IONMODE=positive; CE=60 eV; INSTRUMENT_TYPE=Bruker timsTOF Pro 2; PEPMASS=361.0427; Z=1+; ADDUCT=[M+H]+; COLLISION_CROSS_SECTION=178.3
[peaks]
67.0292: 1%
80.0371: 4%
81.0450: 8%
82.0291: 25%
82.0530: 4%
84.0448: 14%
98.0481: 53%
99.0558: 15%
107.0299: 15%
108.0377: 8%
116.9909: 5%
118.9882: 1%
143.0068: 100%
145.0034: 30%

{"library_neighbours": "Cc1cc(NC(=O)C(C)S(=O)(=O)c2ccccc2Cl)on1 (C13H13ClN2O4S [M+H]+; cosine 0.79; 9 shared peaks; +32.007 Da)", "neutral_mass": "360.0347", "candidate_formulas": "C14H14ClFN2O4S (+2.1 ppm), C24H9O2P (+3.9 ppm), C11H12N4O8S (-6.0 ppm), C8H14F5N2O4PS (+6.2 ppm), C10H7ClF6N6 (+8.1 ppm); 168 CHNOPSFCl formulas within 10 ppm", "formula": "C14H14ClFN2O4S", "smiles": "Cc1cc(NC(=O)C(C)S(=O)(=O)Cc2c(F)cccc2Cl)on1"}
